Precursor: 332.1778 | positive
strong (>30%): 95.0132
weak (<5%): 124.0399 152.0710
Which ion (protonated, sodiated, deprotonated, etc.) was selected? [M+H]+. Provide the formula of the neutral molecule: C18H22FN3O2. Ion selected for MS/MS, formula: C18H23FN3O2+. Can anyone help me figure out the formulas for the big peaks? 124.0399 C6H6NO2+, 95.0132 C5H3O2+. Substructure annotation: amide, tertiary amine, aniline nitrogen, benzene ring, piperazine, furan, aryl fluoride. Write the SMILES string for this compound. O=C(NCCCN1CCN(c2ccccc2F)CC1)c1ccco1. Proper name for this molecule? N-{3-[4-(2-fluorophenyl)piperazin-1-yl]propyl}furan-2-carboxamide. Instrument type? Bruker timsTOF Pro 2. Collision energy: 60 eV. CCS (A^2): 178.4.
